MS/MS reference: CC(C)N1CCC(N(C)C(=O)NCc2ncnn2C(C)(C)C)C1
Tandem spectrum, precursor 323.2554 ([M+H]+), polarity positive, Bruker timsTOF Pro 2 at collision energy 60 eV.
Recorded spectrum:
strong (>30%): 70.065 [C4H8N+] 82.040 [C3H4N3+] 99.056 [C4H7N2O+]
medium (5-30%): 68.049 [C4H6N+] 112.112 [C7H14N+] 125.046 [C4H5N4O+] 143.155 [C8H19N2+]
weak (<5%): 72.081 [C4H10N+]
CCS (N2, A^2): 182.4
